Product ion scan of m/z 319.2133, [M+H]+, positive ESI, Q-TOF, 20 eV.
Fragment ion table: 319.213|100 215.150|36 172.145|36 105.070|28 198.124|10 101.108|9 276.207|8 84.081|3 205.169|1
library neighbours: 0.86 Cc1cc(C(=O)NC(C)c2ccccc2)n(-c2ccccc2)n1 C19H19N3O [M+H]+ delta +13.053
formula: C17H26N4O2
fragments: 215.150 C9H19N4O2+, 172.145 C8H18N3O+, 105.070 C8H9+
groups: amide; tertiary amine; urea; benzene ring; piperidine
smiles: CC(NC(N)=O)C(=O)NC1CCN(C(C)c2ccccc2)CC1
